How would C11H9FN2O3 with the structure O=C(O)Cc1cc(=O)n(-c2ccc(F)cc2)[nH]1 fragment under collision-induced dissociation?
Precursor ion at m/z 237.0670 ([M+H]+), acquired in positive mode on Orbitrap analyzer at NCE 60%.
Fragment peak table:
MZ 67.018 rel 999; MZ 191.061 rel 579; MZ 136.056 rel 510; MZ 125.051 rel 370; MZ 68.013 rel 332; MZ 109.045 rel 311; MZ 122.040 rel 186; MZ 150.035 rel 178; MZ 146.040 rel 175; MZ 124.056 rel 150; MZ 123.035 rel 108; MZ 151.043 rel 107
